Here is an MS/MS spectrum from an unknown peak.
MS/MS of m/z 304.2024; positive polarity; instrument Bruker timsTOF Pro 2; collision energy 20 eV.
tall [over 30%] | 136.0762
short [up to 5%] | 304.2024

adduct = [M+H]+
neutral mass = 303.1947
fragments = 136.0762 C8H10NO+
formula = C17H25N3O2
smiles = CCc1c(C(=O)N2CCC(N3CCCC3=O)CC2)ccn1C
name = 1-[1-(2-ethyl-1-methyl-1H-pyrrole-3-carbonyl)piperidin-4-yl]pyrrolidin-2-one
